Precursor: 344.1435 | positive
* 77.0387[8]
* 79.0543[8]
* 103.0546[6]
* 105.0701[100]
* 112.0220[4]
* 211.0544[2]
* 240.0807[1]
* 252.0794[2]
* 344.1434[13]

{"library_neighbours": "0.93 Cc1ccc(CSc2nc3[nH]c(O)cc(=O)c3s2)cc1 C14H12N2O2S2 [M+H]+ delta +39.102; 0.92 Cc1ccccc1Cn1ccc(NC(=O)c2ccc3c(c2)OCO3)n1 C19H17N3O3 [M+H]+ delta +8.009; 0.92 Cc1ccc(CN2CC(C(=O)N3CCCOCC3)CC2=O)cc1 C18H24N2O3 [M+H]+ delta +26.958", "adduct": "[M+H]+", "formula": "C18H21N3O2S", "precursor_ion": "C18H22N3O2S+", "smiles": "Cc1ccc(CN2CC(C(=O)NCc3nc(C)cs3)CC2=O)cc1", "instrument": "Bruker timsTOF Pro 2", "collision_energy": "stepped 20/40/60 eV", "ccs": "173.2"}
